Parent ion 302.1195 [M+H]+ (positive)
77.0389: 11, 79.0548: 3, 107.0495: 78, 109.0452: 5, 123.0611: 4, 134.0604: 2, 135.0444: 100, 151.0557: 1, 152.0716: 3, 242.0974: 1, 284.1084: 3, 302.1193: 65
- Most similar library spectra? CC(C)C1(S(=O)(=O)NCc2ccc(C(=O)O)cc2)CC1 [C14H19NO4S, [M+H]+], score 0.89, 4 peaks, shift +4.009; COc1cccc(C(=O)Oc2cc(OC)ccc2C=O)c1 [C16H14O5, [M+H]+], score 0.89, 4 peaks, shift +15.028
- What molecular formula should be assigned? C17H16FNO3
- Substance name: 4-{[3-(4-fluorophenyl)propanamido]methyl}benzoic acid
- 2D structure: O=C(CCc1ccc(F)cc1)NCc1ccc(C(=O)O)cc1
- Which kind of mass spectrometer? Bruker timsTOF Pro 2
- Energy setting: stepped 20/40/60 eV
- CCS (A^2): 174.0
